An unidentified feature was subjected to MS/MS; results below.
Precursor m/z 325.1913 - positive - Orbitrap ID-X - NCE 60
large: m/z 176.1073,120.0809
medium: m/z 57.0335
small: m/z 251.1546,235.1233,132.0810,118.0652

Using [M+H]+, the arithmetic 325.1913 - 1.0073 gives 324.1840 Da for M.
5 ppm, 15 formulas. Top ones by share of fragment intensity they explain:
C20H24N2O2 +0.8 ppm, 100%
C17H25FN2O3 -2.8 ppm, 97%
C15H25ClN6 +3.4 ppm, 89%
Result: C20H24N2O2 (+0.8 ppm, RDBE 10). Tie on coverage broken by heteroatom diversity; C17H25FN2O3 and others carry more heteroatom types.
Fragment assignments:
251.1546 C17H19N2+, loss of C3H6O2 (methyl acetate or propionic acid)
176.1073 C11H14NO+, loss of C9H11NO
120.0809 C8H10N+, loss of C12H15NO2
57.0335 C3H5O+, loss of C17H20N2O
Structure: c1(N(CCN(C(=O)CC)c2ccccc2)C(=O)CC)ccccc1 (C20H24N2O2).
